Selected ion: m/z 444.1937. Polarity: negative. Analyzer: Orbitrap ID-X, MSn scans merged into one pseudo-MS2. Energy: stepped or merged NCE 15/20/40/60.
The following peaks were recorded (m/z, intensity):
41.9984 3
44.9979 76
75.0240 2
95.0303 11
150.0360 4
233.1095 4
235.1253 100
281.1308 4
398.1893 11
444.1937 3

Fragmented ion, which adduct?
[M+HCOO]-
Monoisotopic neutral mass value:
399.1958
Which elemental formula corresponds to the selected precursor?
C23H27FN3O5-
Assign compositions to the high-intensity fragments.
398.1893 C22H25FN3O3-, 235.1253 C13H16FN2O-, 233.1095 C13H14FN2O-, 150.0360 C8H5FNO-, 95.0303 C6H4F-
The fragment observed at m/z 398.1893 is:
C22H25FN3O3-
From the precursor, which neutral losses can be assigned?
CH2O2 (formic acid from the adduct) to 398.1893
Hallmark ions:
41.9984 = cyanate
Chemical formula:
C22H26FN3O3
Unsaturation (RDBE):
11
Moieties:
amide; methoxy; urea; benzene ring; piperidine; aryl fluoride
Structure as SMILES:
O=C(NCc1cccc(OC)c1)N1CCC(C(=O)NCc2ccc(F)cc2)CC1
